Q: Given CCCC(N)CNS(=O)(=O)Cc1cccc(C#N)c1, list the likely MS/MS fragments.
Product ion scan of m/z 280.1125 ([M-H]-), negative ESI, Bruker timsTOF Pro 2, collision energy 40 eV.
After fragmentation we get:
big peaks (>30%): 64.971 [HO2S-]; 91.982 [CH2NO2S-]
mid-size peaks (5-30%): 63.963 [O2S-]; 102.034 [C7H4N-]; 116.051 [C8H6N-]
small peaks (<5%): 116.055 [C5H10NS-]
